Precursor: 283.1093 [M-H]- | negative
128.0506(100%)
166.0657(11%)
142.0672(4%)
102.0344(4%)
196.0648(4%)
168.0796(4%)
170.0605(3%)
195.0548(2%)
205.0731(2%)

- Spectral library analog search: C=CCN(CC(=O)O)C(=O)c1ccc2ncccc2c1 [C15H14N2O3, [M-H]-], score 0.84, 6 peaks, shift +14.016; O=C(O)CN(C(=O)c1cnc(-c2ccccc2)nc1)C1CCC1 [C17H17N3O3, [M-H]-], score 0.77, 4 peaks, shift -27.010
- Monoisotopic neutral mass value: 284.1161
- Which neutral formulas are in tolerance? C16H16N2O3 (+1.7 ppm), C13H17FN2O4 (-2.3 ppm), C11H25ClN2S2 (+6.4 ppm); 31 CHNOPSFCl formulas within 10 ppm
- Candidate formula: C16H16N2O3
- Fragment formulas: 196.0648 C12H8N2O-; 128.0506 C9H6N-
- SMILES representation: CC(C(=O)O)N(C(=O)c1cccc2ccncc12)C1CC1
- Which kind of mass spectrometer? Bruker timsTOF Pro 2
- Energy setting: 40 eV
- Collision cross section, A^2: 168.4
